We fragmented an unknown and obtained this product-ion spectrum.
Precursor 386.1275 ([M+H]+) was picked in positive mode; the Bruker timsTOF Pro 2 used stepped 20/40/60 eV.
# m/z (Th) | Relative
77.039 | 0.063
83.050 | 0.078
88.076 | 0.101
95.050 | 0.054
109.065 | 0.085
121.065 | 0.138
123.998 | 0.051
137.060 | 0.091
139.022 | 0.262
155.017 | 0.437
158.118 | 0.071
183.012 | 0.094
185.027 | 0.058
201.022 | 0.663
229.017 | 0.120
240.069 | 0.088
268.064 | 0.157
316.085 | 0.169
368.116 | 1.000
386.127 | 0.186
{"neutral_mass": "385.1195", "precursor_ion": "C17H24NO7S+", "fragments": "368.116 C17H22NO6S+, 316.085 C13H18NO6S+, 268.064 C12H14NO4S+, 229.017 C9H9O5S+, 201.022 C8H9O4S+, 155.017 C7H7O2S+, 139.022 C7H7OS+, 121.065 C8H9O+", "neutral_losses": "H2O (water) to 368.116", "formula": "C17H23NO7S", "rdbe": "7", "groups": "carboxylic acid; methoxy; sulfonamide; benzene ring; morpholine", "name": "2-[5-methoxy-2-({7-methyl-2,6-dioxa-9-azaspiro[4.5]decan-9-yl}sulfonyl)phenyl]acetic acid", "smiles": "C1COCC12CN(S(=O)(=O)c1ccc(OC)cc1CC(=O)O)CC(C)O2"}
